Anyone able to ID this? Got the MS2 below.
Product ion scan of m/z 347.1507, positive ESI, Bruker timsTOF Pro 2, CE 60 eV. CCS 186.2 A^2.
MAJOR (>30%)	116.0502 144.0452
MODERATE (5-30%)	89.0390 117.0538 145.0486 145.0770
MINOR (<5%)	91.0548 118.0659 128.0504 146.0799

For [M+H]+ the neutral molecule weighs 347.1507 - 1.0073 = 346.1434.
71 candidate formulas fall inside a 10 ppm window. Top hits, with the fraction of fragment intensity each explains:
C11H20FN8O2P +1.0 ppm, 96%
C20H18N4O2 +1.3 ppm, 96%
C17H19FN4O3 -2.0 ppm, 96%
C10H16F2N10O2 +2.4 ppm, 96%
C18H23N2O3P -3.5 ppm, 91%
Coverage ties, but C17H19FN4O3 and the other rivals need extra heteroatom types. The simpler C20H18N4O2 is right (+1.3 ppm; RDBE 14).
Annotated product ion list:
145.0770 C9H9N2+, loss of C11H10N2O2
144.0452 C9H6NO+, loss of C11H13N3O
128.0504 C9H6N+, loss of C11H13N3O2
118.0659 C8H8N+, loss of C12H11N3O2
116.0502 C8H6N+, loss of C12H13N3O2
Cleaved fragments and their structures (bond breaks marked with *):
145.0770 *Cn1ccc2ccc(N*)cc21
144.0452 *C(=O)c1ccc2cc[nH]c2c1
128.0504 *Cn1ccc2ccc(*)cc21
118.0659 *c1ccc2cc[nH]c2c1
Formula C20H18N4O2 - structure CNC(=O)Cn1ccc2ccc(NC(=O)c3ccc4cc[nH]c4c3)cc21.
